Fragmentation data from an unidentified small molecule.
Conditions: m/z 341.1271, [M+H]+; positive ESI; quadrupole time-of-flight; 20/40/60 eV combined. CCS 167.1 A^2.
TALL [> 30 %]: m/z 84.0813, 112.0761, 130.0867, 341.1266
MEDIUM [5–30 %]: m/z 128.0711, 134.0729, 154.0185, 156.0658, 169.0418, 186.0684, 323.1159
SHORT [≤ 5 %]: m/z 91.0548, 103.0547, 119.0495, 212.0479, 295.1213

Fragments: 323.1159 C16H20ClN2O3+, 130.0867 C6H12NO2+, 128.0711 C6H10NO2+, 112.0761 C6H10NO+, 84.0813 C5H10N+
Neutral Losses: H2O (water) to 323.1159
Formula: C16H21ClN2O4
Rdbe: 7
Groups: carboxylic acid, methoxy, urea, benzene ring, piperidine, aryl chloride
Smiles: COc1cc(CCNC(=O)N2CCCC(C(=O)O)C2)ccc1Cl
